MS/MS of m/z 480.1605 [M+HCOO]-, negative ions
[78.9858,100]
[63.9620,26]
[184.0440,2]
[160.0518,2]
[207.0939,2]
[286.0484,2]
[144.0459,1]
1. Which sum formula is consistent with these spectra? C21H26FN3O4S
2. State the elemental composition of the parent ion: C22H27FN3O6S-
3. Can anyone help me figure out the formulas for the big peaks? 78.9858 CH3O2S-, 63.9620 O2S-
4. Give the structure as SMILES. CCN(CC(=O)NCc1ccc(F)cc1)C(=O)CN(c1ccccc1C)S(C)(=O)=O
5. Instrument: Bruker timsTOF Pro 2
6. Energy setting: 60 eV
7. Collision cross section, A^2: 207.5
